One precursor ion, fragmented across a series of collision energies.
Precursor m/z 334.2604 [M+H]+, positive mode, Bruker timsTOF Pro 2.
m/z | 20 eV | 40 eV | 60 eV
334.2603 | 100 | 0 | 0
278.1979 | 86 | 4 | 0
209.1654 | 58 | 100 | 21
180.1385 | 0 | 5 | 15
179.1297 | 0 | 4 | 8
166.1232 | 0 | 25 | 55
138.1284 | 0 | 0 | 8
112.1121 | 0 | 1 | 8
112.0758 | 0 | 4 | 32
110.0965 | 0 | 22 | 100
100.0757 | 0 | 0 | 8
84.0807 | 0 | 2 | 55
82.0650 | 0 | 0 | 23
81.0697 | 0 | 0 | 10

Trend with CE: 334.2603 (C18H32N5O+) dominant early, 110.0965 (C7H12N+) dominant late.
fragments: 278.1979 C14H24N5O+; 209.1654 C12H21N2O+; 180.1385 C11H18NO+; 166.1232 C10H16NO+; 112.0758 C6H10NO+; 110.0965 C7H12N+; 84.0807 C5H10N+; 82.0650 C5H8N+
formula: C18H31N5O
smiles: CC(C)(C)n1ncnc1CN1CCC(CN2CCCCC2=O)CC1
